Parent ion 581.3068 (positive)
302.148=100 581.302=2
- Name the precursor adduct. [2M+Na]+
- Anyone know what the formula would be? C14H21N3O3
- Which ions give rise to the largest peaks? 302.148 C14H21N3NaO3+
- Instrument: Bruker timsTOF Pro 2
- Energy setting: 20 eV
- CCS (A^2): 233.0
